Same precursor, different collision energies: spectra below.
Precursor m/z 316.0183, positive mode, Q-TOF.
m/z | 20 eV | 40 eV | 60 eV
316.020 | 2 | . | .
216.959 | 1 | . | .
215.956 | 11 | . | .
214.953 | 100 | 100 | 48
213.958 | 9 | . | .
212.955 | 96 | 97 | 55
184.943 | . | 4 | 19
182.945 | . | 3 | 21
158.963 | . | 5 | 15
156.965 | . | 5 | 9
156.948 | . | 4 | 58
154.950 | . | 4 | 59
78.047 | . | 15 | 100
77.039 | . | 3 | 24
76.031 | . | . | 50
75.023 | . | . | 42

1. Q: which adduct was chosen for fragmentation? [M+H]+
2. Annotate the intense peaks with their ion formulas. 212.955 C8H6BrO2+; 182.945 C7H4BrO+; 154.950 C6H4Br+; 78.047 C6H6+; 77.039 C6H5+; 76.031 C6H4+; 75.023 C6H3+
3. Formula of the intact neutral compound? C12H14BrNO4
4. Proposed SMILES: CC(C(=O)O)N(C)Cc1cc2c(cc1Br)OCO2
